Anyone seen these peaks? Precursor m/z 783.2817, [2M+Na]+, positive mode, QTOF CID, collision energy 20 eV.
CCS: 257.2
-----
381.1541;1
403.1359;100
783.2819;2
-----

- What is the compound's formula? C18H19F3N4O2
- The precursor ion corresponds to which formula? C36H38F6N8NaO4+
- RDBE: 10
